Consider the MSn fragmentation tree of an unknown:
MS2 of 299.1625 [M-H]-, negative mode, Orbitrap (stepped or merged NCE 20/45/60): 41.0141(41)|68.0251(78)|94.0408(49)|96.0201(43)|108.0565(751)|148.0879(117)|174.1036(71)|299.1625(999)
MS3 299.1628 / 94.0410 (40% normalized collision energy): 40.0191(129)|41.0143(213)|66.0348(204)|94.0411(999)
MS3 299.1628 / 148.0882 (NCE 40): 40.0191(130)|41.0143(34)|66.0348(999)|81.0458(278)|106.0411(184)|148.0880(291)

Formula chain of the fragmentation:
C15H19N6O-, minus C11H15N3O gives C4H4N3-
C15H19N6O-, minus C7H9N3O gives C8H10N3-
Formula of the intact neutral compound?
C15H20N6O
Candidate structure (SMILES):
Cc1cc(NCC2CCC(c3ncn[nH]3)O2)nc(C2CC2)n1
